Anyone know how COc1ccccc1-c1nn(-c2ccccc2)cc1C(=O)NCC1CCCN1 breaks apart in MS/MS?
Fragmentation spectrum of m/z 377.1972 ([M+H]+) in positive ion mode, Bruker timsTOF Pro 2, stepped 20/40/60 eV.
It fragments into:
ABUNDANT: [262.0741 [C16H10N2O2+]	277.0979 [C17H13N2O2+]	377.1979 [C22H25N4O2+]]
LESS ABUNDANT: [249.1032 [C16H13N2O+]	261.0669 [C16H9N2O2+]]
LOW ABUNDANCE: [130.0660	205.0737	234.0761]
